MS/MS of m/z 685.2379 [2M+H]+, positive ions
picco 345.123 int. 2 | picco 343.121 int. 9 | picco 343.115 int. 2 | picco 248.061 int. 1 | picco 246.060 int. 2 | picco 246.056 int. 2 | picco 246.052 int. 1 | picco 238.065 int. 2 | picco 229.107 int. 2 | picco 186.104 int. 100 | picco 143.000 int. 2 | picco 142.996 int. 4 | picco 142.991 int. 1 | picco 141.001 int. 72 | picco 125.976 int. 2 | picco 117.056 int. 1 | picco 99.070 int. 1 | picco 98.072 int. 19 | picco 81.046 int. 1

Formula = C17H18N4O2S
Fragments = 186.104 C11H12N3+, 141.001 C6H5O2S+, 98.072 C4H8N3+
Smiles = c1ccccc1C(NC(=O)c1sccc1OC)c1nnc(C)n1C
Name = N-[(4,5-dimethyl-4H-1,2,4-triazol-3-yl)(phenyl)methyl]-3-methoxythiophene-2-carboxamide
Instrument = Bruker timsTOF Pro 2
Collision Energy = 60 eV
Ccs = 252.5
